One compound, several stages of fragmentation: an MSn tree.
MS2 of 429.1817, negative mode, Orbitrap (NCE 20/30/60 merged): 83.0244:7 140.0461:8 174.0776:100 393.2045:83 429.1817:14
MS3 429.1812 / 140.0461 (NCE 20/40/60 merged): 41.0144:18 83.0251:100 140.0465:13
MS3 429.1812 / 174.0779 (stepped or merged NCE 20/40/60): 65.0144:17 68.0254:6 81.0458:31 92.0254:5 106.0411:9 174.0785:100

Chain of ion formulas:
C21H26ClN6O2-, minus C13H18ClNO2 gives C8H8N5-
Adduct	[M+Cl]-
Formula	C21H26N6O2
Smiles	CCCCOc1ccc(C(=O)NCCNc2cc(-n3ccnc3C)ncn2)cc1
